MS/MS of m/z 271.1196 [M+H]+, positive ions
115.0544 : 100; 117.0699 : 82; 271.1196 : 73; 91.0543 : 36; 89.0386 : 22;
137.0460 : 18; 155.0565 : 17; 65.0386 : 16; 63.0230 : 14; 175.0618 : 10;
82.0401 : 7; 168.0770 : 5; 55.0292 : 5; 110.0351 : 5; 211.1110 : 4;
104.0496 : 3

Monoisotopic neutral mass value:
270.1117
Composition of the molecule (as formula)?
C14H14N4O2
Assign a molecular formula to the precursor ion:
C14H15N4O2+
Number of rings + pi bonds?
10
Compound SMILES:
O=C(NO)c1cnc(NC2(c3ccccc3)CC2)nc1
Which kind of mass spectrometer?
Orbitrap ID-X, MSn scans merged into one pseudo-MS2
Collision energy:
stepped or merged NCE 20/30/40/60
